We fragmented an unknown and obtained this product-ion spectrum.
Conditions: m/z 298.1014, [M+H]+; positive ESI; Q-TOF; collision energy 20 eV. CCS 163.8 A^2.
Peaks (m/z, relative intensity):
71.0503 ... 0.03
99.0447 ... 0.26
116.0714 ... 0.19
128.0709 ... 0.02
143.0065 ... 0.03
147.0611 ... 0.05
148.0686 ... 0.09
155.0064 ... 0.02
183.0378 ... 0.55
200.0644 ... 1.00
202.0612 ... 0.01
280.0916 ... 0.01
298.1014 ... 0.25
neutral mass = 297.0932
precursor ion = C15H18ClFNO2+
fragments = 200.0644 C10H12ClFN+, 183.0378 C10H9ClF+, 148.0686 C10H9F+, 116.0714 C5H10NO2+, 99.0447 C5H7O2+
formula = C15H17ClFNO2
rdbe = 7
groups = amide, benzene ring, aryl fluoride, aryl chloride
smiles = O=C(NCC1(c2ccc(F)cc2Cl)CC1)C1CCOC1
